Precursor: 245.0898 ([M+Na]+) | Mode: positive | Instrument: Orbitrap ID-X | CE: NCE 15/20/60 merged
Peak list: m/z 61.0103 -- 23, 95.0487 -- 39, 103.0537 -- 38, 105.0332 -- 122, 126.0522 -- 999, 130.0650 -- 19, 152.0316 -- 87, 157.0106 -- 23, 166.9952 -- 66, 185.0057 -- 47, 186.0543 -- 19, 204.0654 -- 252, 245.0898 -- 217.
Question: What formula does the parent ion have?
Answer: C11H14N2NaO3+
Question: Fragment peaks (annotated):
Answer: 204.0654 C11H10NO3+; 126.0522 C4H9NNaO2+; 105.0332 C7H5O+
Question: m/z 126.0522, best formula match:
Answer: C4H9NNaO2+
Question: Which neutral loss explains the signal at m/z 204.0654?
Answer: H4NNa
Question: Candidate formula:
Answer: C11H14N2O3
Question: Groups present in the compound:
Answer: carboxylic acid, urea, benzene ring
Question: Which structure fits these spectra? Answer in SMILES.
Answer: CC(C)(NC(=O)Nc1ccccc1)C(=O)O
